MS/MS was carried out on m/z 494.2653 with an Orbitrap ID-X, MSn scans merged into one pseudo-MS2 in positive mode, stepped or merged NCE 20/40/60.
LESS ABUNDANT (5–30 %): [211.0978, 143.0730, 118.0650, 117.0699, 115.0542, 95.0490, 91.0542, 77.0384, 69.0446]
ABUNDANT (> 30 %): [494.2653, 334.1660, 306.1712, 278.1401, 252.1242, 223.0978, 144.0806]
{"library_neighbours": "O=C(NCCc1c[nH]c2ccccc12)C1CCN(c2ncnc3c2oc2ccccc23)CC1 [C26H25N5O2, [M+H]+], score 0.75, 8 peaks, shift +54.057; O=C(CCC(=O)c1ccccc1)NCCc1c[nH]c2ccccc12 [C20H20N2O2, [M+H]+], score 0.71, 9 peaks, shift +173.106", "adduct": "[M+H]+", "candidate_formulas": "C17H40FN5O8S (-0.3 ppm), C20H36F5N3O5 (+1.0 ppm), C29H31N7O (-2.0 ppm); 81 CHNOPSFCl formulas within 5 ppm", "formula": "C29H31N7O", "groups": "amide, benzene ring, indole, piperidine, pyrazole", "smiles": "Cc1nnc(N2CCC(C(=O)NCCc3c[nH]c4ccccc34)CC2)c2nn(-c3ccccc3)c(C)c12", "name": "1-{3,4-DIMETHYL-2-PHENYL-2H-PYRAZOLO[3,4-D]PYRIDAZIN-7-YL}-N-[2-(1H-INDOL-3-YL)ETHYL]PIPERIDINE-4-CARBOXAMIDE"}
